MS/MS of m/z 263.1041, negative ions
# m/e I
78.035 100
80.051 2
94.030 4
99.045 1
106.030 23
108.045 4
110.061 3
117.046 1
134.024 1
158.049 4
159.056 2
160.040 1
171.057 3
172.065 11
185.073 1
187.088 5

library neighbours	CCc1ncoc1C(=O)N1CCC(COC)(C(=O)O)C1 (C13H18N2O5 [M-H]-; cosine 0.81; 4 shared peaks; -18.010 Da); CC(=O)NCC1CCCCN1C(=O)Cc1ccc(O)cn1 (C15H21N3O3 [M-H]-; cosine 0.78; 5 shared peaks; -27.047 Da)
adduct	[M-H]-
formula	C13H16N2O4
precursor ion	C13H15N2O4-
fragments	187.088 C11H11N2O-; 172.065 C10H8N2O-; 108.045 C6H6NO-; 106.030 C6H4NO-; 78.035 C5H4N-
rdbe	7
smiles	COc1ncccc1C(=O)NC(C)(C(=O)O)C1CC1
instrument	Bruker timsTOF Pro 2
collision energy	40 eV
ccs	165.9
